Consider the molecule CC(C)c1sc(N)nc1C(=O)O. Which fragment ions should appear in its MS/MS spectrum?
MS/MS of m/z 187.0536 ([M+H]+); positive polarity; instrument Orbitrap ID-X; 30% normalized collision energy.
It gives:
82.065,9
99.026,4
141.048,100 <C6H9N2S+>
169.043,7 <C7H9N2OS+>
187.054,29 <C7H11N2O2S+>
